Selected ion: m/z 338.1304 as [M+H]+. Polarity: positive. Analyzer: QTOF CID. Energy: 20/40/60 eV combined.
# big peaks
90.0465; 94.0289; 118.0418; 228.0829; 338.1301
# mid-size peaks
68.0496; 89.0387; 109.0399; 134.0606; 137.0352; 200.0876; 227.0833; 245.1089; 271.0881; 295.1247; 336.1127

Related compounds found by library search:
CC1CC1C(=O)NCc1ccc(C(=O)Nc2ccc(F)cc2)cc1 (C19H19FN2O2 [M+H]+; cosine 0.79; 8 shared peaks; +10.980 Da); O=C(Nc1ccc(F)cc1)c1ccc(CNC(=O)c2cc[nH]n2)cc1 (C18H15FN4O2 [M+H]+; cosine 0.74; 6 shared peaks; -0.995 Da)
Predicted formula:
C19H16FN3O2
What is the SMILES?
O=C(Nc1ccc(F)cc1)c1ccc(CNC(=O)c2ccc[nH]2)cc1
